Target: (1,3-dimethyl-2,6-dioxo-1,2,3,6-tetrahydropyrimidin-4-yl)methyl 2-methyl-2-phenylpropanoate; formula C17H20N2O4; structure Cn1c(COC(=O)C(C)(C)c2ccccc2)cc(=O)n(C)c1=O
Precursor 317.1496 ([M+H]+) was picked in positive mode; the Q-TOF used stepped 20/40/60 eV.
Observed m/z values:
(79.054,25) = C6H7+
(91.054,609)
(119.086,406) = C9H11+
(125.071,421) = C6H9N2O+
(154.074,44) = C7H10N2O2+
(171.077,45) = C7H11N2O3+
(271.145,205) = C16H19N2O2+
(317.150,1000) = C17H21N2O4+
CCS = 168.6
